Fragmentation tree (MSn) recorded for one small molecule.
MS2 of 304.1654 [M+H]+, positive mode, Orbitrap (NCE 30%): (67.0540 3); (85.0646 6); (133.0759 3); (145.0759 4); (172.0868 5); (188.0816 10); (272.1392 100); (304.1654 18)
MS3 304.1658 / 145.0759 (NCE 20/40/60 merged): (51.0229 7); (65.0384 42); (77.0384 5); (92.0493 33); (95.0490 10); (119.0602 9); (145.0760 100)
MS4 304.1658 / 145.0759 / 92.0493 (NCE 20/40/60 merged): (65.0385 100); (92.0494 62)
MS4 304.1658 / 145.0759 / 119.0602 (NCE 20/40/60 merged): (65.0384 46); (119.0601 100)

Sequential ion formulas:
C16H22N3O3+, minus C7H13NO3 gives C9H9N2+, minus C3H3N gives C6H6N+
C16H22N3O3+, minus C7H13NO3 gives C9H9N2+, minus C2H2 gives C7H7N2+
formula: C16H21N3O3
smiles: COCc1nc2ccccc2n1CC(=O)NCC1CCCO1
